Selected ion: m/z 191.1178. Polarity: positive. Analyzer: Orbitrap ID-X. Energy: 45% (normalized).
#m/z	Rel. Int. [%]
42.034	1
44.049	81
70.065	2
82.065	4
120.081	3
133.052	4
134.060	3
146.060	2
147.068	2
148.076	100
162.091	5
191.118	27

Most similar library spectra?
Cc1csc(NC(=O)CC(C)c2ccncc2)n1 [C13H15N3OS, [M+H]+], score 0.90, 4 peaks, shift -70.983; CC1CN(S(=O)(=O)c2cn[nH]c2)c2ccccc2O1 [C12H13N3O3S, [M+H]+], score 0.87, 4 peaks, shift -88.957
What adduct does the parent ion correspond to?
[M+H]+
Which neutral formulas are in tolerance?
C11H14N2O (-0.5 ppm)
Formula:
C11H14N2O
What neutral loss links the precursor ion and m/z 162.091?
CH3N
Chemotaxonomic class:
Alkaloids and derivatives > Lupin alkaloids > Cytisine and derivatives
What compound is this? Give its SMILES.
O=c1cccc2n1CC1CNCC2C1
What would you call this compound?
Cytisine
